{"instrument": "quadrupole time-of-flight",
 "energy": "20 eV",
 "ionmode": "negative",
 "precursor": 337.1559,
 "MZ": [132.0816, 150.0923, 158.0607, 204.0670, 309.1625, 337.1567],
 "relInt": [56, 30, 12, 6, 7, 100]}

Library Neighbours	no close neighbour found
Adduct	[M-H]-
Candidate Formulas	C20H22N2O3 (+0.4 ppm), C13H22N8OS (-1.6 ppm), C10H23FN8O2S (-5.0 ppm), C20H25ClF2 (+5.6 ppm), C13H27N2O6P (+7.4 ppm); 45 CHNOPSFCl formulas within 10 ppm
Formula	C20H22N2O3
Precursor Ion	C20H21N2O3-
Smiles	O=C(Nc1ccc2c(c1)CCC2)C(=O)N(CCO)Cc1ccccc1
